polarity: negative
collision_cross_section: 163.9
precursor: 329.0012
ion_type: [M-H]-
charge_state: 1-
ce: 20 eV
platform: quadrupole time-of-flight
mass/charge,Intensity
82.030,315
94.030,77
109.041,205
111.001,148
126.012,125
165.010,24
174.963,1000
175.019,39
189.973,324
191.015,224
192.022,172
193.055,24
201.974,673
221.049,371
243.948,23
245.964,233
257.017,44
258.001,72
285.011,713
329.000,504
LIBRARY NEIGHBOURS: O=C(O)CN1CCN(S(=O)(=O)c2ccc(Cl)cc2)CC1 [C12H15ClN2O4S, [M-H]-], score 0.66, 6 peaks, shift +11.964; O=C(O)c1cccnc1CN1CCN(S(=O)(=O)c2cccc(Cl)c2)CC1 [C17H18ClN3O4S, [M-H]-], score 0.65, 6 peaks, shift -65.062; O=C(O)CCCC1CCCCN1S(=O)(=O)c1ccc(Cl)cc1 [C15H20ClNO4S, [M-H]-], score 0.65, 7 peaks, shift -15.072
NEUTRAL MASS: 330.0077
FORMULA: C12H11ClN2O5S
FRAGMENTS: 285.011 C11H10ClN2O3S-; 201.974 C7H5ClNO2S-; 189.973 C6H5ClNO2S-; 174.963 C6H4ClO2S-; 82.030 C4H4NO-
NEUTRAL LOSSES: CO2 (carbon dioxide) to 285.011
GROUPS: carboxylic acid; sulfonamide; benzene ring; aryl chloride
SMILES: Cc1cc(CNS(=O)(=O)c2cc(Cl)cc(C(=O)O)c2)no1
